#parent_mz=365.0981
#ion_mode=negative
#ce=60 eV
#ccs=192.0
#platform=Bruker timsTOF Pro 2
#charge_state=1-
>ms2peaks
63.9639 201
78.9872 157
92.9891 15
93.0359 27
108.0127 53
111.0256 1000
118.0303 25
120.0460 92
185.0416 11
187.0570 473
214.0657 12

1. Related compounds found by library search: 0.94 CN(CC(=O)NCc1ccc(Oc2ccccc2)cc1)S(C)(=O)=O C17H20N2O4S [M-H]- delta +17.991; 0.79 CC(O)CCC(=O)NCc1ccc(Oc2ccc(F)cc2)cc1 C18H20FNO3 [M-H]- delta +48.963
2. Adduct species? [M-H]-
3. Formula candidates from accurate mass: C17H19FN2O4S (+1.1 ppm), C12H26Cl2FN2O3P (+3.2 ppm), C16H24ClFO4S (-3.9 ppm), C12H14N8O6 (+4.8 ppm), C10H11F5N10 (-9.4 ppm); 129 CHNOPSFCl formulas within 10 ppm
4. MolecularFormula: C17H19FN2O4S
5. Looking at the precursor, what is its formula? C17H18FN2O4S-
6. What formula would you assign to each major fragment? 187.0570 C12H8FO-, 120.0460 C7H6NO-, 111.0256 C6H4FO-, 78.9872 CH3O2S-, 63.9639 O2S-
7. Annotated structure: CN(CC(=O)NCc1ccc(Oc2ccc(F)cc2)cc1)S(C)(=O)=O
